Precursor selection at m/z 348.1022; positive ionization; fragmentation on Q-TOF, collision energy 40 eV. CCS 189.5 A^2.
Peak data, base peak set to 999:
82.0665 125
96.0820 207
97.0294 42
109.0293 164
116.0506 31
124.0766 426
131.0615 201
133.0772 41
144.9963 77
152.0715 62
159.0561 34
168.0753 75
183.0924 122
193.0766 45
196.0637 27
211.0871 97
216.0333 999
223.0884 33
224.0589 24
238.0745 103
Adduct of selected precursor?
[M+H]+
Provide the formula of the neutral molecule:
C16H17N3O4S
What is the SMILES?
c1cc(NC(=O)c2cc(S(=O)(=O)N(C)C)oc2C)cc2cc[nH]c12
